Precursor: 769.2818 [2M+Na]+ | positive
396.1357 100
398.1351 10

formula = C19H23N3O3S
precursor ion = C38H46N6NaO6S2+
instrument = Bruker timsTOF Pro 2
collision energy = 40 eV
ccs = 283.7
